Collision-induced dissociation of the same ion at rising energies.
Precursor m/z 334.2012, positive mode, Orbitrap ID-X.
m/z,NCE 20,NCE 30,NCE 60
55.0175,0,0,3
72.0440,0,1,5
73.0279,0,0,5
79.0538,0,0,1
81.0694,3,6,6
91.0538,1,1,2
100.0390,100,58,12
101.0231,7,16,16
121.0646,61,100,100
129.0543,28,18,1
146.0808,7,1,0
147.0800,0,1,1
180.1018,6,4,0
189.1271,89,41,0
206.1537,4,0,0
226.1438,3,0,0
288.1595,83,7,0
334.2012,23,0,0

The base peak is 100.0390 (C4H6NO2+) when the collision energy is low and 121.0646 (C8H9O+) when it is high.
Q: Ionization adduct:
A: [M+H]+
Q: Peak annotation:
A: 288.1595 C17H22NO3+, 189.1271 C13H17O+, 129.0543 C6H9O3+, 121.0646 C8H9O+, 101.0231 C4H5O3+, 100.0390 C4H6NO2+
Q: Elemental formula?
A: C19H27NO4
Q: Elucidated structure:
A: CCOC(=O)CCC(=O)NCC1(c2ccc(OC)cc2)CCCC1
